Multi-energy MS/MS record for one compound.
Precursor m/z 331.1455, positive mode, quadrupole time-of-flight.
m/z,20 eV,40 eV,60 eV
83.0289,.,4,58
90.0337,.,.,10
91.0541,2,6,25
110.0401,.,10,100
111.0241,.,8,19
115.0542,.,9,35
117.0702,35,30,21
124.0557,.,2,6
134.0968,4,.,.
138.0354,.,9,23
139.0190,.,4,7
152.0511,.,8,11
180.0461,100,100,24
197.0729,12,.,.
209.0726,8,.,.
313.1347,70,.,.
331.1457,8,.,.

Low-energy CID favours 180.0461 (C9H7FNO2+), whereas high-energy CID favours 110.0401 (C6H5FN+).
Question: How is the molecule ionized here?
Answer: [M+H]+
Question: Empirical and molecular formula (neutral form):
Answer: C18H19FN2O3
Question: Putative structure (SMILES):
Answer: CC(=O)Nc1ccc(F)c(C(=O)NCC(O)Cc2ccccc2)c1
